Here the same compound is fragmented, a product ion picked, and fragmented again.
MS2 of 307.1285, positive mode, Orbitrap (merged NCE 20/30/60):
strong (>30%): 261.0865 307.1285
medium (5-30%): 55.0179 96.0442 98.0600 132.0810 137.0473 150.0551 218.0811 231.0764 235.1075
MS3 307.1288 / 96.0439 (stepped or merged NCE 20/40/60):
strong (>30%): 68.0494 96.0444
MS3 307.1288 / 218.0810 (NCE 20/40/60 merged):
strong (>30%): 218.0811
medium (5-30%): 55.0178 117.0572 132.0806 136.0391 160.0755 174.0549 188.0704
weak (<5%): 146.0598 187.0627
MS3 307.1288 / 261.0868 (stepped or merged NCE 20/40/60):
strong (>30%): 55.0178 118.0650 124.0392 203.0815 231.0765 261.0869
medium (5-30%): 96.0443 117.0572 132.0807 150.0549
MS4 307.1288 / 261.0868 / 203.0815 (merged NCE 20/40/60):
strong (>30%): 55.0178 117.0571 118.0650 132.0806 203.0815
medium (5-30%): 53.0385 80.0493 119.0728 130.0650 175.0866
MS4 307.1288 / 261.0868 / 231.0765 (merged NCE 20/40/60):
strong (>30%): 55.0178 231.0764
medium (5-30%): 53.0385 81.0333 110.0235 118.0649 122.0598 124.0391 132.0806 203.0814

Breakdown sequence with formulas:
C15H19N2O5+, minus C10H13NO4 gives C5H6NO+
C15H19N2O5+, minus C3H7NO2 gives C12H12NO3+
C15H19N2O5+, minus C2H6O gives C13H13N2O4+, minus C2H2O2 gives C11H11N2O2+
C15H19N2O5+, minus C2H6O gives C13H13N2O4+, minus CH2O gives C12H11N2O3+
Adduct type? [M+H]+
What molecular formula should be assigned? C15H18N2O5
Proposed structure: CCOC(=O)NCC1CC(=O)N(c2ccc3c(c2)OCO3)C1
